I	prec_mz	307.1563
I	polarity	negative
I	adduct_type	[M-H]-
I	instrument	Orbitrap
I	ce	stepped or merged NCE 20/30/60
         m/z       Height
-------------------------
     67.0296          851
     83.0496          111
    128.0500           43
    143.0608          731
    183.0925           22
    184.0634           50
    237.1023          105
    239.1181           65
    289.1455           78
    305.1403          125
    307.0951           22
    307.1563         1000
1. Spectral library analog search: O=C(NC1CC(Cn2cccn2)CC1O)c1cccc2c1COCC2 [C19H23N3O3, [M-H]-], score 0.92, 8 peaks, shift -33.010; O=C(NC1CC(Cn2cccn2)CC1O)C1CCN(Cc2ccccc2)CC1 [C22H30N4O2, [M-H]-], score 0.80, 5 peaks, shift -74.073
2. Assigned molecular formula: C18H20N4O
3. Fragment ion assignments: 143.0608 C9H7N2-; 83.0496 C5H7O-; 67.0296 C3H3N2-
4. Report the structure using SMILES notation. OC1CC(Cn2cccn2)CC1Nc1ccnc2ccccc12
